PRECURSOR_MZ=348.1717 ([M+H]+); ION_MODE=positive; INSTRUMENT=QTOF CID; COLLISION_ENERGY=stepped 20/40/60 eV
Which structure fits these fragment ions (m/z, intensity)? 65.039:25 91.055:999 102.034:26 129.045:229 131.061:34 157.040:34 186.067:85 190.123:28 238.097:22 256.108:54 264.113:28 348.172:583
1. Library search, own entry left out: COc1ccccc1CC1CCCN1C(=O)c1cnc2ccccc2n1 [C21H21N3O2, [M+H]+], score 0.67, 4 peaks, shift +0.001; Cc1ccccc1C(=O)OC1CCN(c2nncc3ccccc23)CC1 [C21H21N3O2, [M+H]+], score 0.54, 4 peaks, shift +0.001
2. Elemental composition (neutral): C21H21N3O2
3. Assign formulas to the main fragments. 186.067 C10H8N3O+, 129.045 C8H5N2+, 91.055 C7H7+
4. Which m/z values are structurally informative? 91.055 = benzyl/tropylium
5. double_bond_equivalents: 13
6. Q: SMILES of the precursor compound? n1cccc2ccnc(C(=O)N(Cc3ccccc3)CC3CCCO3)c12
7. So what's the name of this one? N-benzyl-N-[(oxolan-2-yl)methyl]-1,7-naphthyridine-8-carboxamide
